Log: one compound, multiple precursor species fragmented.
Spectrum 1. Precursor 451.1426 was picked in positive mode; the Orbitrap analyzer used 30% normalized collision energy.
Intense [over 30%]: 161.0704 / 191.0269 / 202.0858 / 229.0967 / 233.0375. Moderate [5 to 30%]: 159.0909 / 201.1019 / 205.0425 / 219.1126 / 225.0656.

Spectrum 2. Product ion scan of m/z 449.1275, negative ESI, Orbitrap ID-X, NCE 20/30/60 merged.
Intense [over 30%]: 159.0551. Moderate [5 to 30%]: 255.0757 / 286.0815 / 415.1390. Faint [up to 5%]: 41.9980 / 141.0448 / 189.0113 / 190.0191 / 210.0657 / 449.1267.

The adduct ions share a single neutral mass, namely 450.1353 from 451.1426 as [M+H]+; 450.1348 from 449.1275 as [M-H]-.
Candidate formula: C23H22N4O4S
Annotate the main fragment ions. from the [M-H]- precursor, 189.0113 C9H5N2OS-; 41.9980 CNO-
Best-matching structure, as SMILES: COC(=O)C(Cc1c[nH]c2ccccc12)NC(=O)CSCc1nc(=O)c2ccccc2[nH]1
